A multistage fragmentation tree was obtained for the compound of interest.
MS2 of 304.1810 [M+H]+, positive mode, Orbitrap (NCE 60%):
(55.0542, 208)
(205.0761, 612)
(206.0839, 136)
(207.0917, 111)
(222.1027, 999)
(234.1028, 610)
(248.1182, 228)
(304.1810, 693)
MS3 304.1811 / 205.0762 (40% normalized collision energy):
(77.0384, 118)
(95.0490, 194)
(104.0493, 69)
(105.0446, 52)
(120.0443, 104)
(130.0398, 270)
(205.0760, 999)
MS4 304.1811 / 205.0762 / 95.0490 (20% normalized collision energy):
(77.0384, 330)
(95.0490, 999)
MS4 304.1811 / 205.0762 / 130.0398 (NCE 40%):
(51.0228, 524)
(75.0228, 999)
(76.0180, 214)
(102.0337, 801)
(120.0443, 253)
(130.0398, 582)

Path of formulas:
C20H22N3+, minus C6H13N gives C14H9N2+
Q: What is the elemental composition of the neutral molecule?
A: C20H21N3
Q: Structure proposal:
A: CC1CCCCN1c1nc(-c2ccccc2)nc2ccccc12
Q: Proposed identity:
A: 4-(2-methylpiperidin-1-yl)-2-phenylquinazoline
